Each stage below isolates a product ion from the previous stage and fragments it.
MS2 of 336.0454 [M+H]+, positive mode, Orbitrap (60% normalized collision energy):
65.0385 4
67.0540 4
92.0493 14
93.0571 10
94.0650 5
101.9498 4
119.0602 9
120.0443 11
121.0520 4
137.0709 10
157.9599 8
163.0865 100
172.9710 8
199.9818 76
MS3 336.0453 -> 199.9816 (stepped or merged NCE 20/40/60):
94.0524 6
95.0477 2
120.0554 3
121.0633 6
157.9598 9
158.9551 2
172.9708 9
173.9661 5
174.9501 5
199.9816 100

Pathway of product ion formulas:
C13H15BrN5O+ -(C7H8N2O)-> C6H7BrN3+
Formula: C13H14BrN5O
Smiles: O=c1cc(C2CC2)ncn1CCNc1ncc(Br)cn1
